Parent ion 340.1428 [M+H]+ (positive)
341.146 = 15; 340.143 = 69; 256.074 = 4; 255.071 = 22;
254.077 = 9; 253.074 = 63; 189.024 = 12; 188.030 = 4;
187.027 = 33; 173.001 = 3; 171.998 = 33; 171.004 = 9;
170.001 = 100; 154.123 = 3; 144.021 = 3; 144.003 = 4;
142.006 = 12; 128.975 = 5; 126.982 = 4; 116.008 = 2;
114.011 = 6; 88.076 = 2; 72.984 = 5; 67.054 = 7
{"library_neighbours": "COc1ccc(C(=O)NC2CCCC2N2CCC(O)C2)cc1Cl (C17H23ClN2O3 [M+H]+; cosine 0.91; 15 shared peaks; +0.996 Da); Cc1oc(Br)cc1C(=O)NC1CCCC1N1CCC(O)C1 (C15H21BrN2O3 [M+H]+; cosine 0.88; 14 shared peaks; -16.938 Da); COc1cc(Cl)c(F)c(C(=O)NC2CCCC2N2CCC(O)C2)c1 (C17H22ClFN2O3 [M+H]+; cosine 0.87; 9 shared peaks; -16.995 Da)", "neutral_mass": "339.1350", "candidate_formulas": "C16H22ClN3O3 (+1.6 ppm), C14H18F5N3O (-4.4 ppm), C11H19F6N3O2 (-7.7 ppm), C11H20ClF2N7O (-9.0 ppm); 49 CHNOPSFCl formulas within 10 ppm", "formula": "C16H22ClN3O3", "smiles": "COc1ncc(C(=O)NC2CCCC2N2CCC(O)C2)cc1Cl", "instrument": "Bruker timsTOF Pro 2", "collision_energy": "stepped 20/40/60 eV", "ccs": "184.7"}
